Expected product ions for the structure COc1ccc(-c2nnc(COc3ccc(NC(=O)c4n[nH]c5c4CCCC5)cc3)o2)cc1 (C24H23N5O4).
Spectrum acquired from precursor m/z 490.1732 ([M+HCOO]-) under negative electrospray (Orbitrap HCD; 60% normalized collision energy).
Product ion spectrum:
strong (>30%): 107.0369 255.1001
medium (5-30%): 41.9980 [CNO-] 118.0291 211.0866 212.0944
weak (<5%): 121.0763 134.0240
